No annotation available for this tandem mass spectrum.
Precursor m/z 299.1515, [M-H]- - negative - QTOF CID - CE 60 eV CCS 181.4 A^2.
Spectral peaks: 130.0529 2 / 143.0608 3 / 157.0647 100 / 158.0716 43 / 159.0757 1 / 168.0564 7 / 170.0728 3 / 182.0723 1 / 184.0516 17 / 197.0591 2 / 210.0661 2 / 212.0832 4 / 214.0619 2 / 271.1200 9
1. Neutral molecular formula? C16H20N4O2
2. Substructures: amide; secondary amine; benzene ring; morpholine; imidazole
3. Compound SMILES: O=C(Nc1ccc2[nH]c(C3CCC3)nc2c1)C1CNCCO1
